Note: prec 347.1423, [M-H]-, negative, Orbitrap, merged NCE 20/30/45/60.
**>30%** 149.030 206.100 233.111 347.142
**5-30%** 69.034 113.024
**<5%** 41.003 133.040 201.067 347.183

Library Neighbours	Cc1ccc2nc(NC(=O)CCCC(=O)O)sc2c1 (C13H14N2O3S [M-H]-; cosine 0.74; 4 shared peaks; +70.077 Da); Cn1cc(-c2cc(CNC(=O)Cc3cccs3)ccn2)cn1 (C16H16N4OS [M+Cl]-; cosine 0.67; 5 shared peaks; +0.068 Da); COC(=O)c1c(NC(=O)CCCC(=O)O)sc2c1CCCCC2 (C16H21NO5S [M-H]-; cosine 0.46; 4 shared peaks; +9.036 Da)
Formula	C18H24N2O3S
Fragments	233.111 C13H17N2S-; 206.100 C12H16NS-; 149.030 C8H7NS-
Smiles	CC(C)(C)C1CCc2c(sc(NC(=O)CCCC(=O)O)c2C#N)C1
